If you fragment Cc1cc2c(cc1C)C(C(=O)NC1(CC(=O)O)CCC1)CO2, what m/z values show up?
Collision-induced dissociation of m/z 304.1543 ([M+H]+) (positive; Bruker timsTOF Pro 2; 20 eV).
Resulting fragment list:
147.0812 100
286.1444 69
244.1337 59
192.1024 19
304.1548 18
95.0492 17
130.0869 10
CCS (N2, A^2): 169.7
